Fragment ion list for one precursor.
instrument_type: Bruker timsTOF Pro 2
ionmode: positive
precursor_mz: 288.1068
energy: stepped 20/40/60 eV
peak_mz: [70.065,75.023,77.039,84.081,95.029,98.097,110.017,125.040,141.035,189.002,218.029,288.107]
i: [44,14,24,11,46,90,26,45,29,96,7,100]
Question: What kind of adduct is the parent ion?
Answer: [M+H]+
Question: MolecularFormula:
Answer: C13H18FNO3S
Question: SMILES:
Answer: COc1cc(S(=O)(=O)N2CCCCCC2)ccc1F
